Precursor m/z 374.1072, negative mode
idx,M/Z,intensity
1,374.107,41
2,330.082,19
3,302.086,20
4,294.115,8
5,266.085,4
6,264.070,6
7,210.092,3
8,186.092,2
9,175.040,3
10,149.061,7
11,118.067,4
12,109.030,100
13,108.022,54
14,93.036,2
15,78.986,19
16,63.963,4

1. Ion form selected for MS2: [M-H]-
2. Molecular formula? C19H21NO5S
3. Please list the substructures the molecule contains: amide; sulfone; benzene ring
4. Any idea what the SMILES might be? CC1Oc2ccccc2OC1C(=O)NCc1ccc(CS(C)(=O)=O)cc1
5. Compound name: N-{[4-(methanesulfonylmethyl)phenyl]methyl}-3-methyl-2,3-dihydro-1,4-benzodioxine-2-carboxamide
6. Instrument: Bruker timsTOF Pro 2
7. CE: stepped 20/40/60 eV
8. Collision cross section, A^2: 196.4
